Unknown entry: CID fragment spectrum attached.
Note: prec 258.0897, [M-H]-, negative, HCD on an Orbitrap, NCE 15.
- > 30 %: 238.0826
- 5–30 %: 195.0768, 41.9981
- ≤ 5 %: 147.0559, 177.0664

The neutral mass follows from [M-H]- as 258.0897 + 1.0073 = 259.0970 Da.
Within 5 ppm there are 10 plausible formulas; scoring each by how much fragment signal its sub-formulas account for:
C10H14FN3O4 +0.5 ppm, 100%
C10H20ClF2NS -1.3 ppm, 67%
C8H16F3N3OS +1.4 ppm, 95%
C11H18NO4P -1.4 ppm, 12%
C13H13N3O3 +5.0 ppm, 33%
Since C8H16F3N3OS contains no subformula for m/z 177.0664, and C10H14FN3O4 yields C9H9N2O2-, the latter is preferred.
Fragment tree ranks C10H14FN3O4 first (+0.5 ppm, RDBE 5).
Given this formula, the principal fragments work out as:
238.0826 C10H12N3O4-, loss of hydrogen fluoride (FH)
195.0768 C9H11N2O3-, loss of CH2FNO
177.0664 C9H9N2O2-, loss of CH4FNO2
41.9981 CNO-, loss of C9H13FN2O3; cyanate
Putative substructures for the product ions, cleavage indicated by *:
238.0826 *C1(C)C(O)C(CO)OC1n1ccc(N)nc1=O
Class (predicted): Pyrimidine 2-deoxyribonucleosides
Compound: CC1(F)C(O)C(CO)OC1n1ccc(N)nc1=O; Formula: C10H14FN3O4
Because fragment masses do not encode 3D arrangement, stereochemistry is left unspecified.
